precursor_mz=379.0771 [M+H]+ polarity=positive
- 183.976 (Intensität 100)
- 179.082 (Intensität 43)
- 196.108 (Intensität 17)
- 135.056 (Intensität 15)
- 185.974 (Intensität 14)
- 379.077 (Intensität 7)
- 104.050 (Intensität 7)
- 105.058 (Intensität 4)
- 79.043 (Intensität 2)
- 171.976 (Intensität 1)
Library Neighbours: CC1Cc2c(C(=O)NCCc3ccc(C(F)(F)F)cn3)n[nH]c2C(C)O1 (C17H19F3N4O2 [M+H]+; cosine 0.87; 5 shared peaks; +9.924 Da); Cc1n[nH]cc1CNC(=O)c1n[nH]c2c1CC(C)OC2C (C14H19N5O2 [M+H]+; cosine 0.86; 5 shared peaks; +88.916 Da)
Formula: C16H19BrN4O2
Smiles: CC1Cc2c(C(=O)NCCc3ccncc3Br)n[nH]c2C(C)O1
Instrument: Bruker timsTOF Pro 2
Collision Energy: stepped 20/40/60 eV
Ccs: 183.3
